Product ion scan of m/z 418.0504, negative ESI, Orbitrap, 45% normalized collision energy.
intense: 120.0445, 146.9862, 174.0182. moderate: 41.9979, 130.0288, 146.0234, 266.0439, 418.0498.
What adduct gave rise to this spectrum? [M-H]-. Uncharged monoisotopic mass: 419.0592. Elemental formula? C18H11F6NO4. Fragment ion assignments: 146.9862 C3F5O-; 120.0445 C7H6NO-; 41.9979 CNO-. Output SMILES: O=C(Nc1ccc2c(c1)COC2=O)c1ccc(OC(F)(F)C(F)C(F)(F)F)cc1. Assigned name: 4-(1,1,2,3,3,3-hexafluoropropoxy)-N-(1-oxo-1,3-dihydro-2-benzofuran-5-yl)benzamide.
